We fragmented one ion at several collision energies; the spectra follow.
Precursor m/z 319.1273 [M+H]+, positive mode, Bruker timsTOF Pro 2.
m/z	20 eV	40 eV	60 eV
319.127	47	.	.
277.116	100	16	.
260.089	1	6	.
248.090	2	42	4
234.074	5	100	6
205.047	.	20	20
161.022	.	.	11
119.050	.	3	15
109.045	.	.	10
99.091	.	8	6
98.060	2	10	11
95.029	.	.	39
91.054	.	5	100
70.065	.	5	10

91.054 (C7H7+) becomes the base peak at high energy, while 277.116 (C12H16F3N2O2+) holds that role at low energy.
{"fragments": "277.116 C12H16F3N2O2+, 248.090 C11H13F3NO2+, 234.074 C10H11F3NO2+, 205.047 C9H8F3O2+, 161.022 C7H4F3O+, 98.060 C5H8NO+, 91.054 C7H7+, 70.065 C4H8N+", "formula": "C14H17F3N2O3", "smiles": "O=C1CCN(CCOc2ccc(OC(F)(F)F)cc2)CCN1"}
